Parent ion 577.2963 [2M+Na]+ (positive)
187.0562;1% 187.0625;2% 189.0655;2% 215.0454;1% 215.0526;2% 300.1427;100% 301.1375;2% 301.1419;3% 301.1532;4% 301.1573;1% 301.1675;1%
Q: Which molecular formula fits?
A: C13H19N5O2
Q: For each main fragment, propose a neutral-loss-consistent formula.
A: 300.1427 C13H19N5NaO2+
Q: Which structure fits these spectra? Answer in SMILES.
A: C1CCCN(C(=O)C(C)NC(=O)c2nccnc2N)C1
Q: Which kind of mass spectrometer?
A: Bruker timsTOF Pro 2
Q: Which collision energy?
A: 40 eV
Q: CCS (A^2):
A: 234.8
